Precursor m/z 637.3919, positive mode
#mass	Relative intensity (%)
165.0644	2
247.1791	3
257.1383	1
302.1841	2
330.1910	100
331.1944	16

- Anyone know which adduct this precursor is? [2M+Na]+
- Monoisotopic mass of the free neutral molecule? 307.2008
- Which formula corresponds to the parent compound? C15H25N5O2
- Putative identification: 3-{[1-(cyclopentylmethyl)-5-methyl-1H-1,2,3-triazol-4-yl]formamido}-N-methylbutanamide
- Proposed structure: CNC(=O)CC(C)NC(=O)c1nnn(CC2CCCC2)c1C
- Instrument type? Bruker timsTOF Pro 2
- CE: 60 eV
- CCS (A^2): 258.1
